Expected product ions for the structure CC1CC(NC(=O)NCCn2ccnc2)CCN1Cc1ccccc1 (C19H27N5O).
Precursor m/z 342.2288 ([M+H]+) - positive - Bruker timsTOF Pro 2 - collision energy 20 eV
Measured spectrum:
LESS ABUNDANT: 138.067 [C6H8N3O+]
ABUNDANT: 188.143 [C13H18N+] 205.170 [C13H21N2+] 274.191 [C16H24N3O+] 342.229 [C19H28N5O+]
Ion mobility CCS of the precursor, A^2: 176.8
